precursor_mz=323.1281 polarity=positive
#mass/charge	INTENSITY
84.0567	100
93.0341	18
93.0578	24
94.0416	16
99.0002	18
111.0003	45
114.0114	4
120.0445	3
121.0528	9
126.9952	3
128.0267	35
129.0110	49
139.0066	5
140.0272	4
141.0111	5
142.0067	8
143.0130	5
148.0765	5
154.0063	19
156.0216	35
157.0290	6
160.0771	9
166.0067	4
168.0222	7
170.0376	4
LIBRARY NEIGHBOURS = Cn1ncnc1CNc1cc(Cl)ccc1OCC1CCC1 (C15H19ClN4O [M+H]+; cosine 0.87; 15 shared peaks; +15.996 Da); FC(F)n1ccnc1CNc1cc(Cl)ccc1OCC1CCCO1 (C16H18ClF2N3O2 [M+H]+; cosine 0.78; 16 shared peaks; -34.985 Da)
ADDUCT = [M+H]+
CANDIDATE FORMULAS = C13H24ClN2O3P (-1.5 ppm), C15H19ClN4O2 (+3.6 ppm), C13H20F6S (+5.7 ppm), C16H14N6O2 (+9.3 ppm); 59 CHNOPSFCl formulas within 10 ppm
FORMULA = C15H19ClN4O2
FRAGMENTS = 156.0216 C7H7ClNO+; 129.0110 C6H6ClO+; 128.0267 C6H7ClN+; 111.0003 C6H4Cl+; 84.0567 C3H6N3+
GROUPS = aniline nitrogen, benzene ring, aryl chloride
SMILES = Cn1cnnc1CNc1cc(Cl)ccc1OCC1CCCO1
INSTRUMENT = Bruker timsTOF Pro 2
COLLISION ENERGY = 60 eV
CCS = 171.2
